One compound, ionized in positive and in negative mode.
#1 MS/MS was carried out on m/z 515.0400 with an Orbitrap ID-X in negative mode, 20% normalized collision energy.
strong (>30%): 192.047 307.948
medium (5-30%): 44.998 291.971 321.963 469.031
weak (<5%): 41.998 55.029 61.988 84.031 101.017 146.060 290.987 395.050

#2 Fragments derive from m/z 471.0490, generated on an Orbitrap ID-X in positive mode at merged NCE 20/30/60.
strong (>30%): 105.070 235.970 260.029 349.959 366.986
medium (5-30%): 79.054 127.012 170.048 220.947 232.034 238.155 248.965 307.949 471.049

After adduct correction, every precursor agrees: 470.0418 from 515.0400 as [M+HCOO]-; 470.0417 from 471.0490 as [M+H]+.
Question: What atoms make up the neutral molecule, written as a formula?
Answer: C21H19BrN4O2S
Question: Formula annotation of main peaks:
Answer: from the [M+H]+ precursor, 366.986 C13H12BrN4O2S+; 349.959 C13H9BrN3O2S+; 307.949 C11H7BrN3OS+; 105.070 C8H9+; 79.054 C6H7+
Question: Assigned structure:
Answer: CC(NC(=O)CSc1nnc(-c2cc3cc(Br)ccc3o2)n1C)c1ccccc1
Question: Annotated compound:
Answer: 2-{[5-(5-bromo-1-benzofuran-2-yl)-4-methyl-4H-1,2,4-triazol-3-yl]sulfanyl}-N-(1-phenylethyl)acetamide
